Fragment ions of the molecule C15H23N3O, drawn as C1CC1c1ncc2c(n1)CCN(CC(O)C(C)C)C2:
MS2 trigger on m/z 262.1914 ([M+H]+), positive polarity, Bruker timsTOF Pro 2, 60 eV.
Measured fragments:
big peaks: [77.0390 / 80.0504 [C5H6N+] / 145.0760 [C9H9N2+] / 147.0920 [C9H11N2+]]
mid-size peaks: [93.0577 [C6H7N+] / 103.0554 / 106.0656 / 118.0661 [C8H8N+] / 120.0816 / 132.0688 [C8H8N2+] / 146.0855 [C9H10N2+] / 159.0925 [C10H11N2+]]
CCS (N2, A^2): 169.8
